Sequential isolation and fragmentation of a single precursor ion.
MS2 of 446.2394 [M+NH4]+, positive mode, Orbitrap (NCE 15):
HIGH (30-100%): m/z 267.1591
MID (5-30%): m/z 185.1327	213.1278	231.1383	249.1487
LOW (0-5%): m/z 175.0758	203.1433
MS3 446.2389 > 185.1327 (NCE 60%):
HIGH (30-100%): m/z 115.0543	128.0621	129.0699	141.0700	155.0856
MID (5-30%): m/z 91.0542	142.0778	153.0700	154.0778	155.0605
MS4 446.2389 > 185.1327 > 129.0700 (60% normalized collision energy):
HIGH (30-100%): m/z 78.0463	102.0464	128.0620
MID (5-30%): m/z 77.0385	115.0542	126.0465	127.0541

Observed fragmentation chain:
C21H36NO9+ -(C7H19NO9)-> C14H17+ -(C4H8)-> C10H9+
Q: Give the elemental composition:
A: C21H32O9
Q: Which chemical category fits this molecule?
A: Lipids and lipid-like molecules > Prenol lipids > Terpene lactones
Q: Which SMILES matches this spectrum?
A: C=C1C(=O)OC2CC(C)=C(C(C)CCCOC3OC(CO)C(O)C(O)C3O)C(O)C12
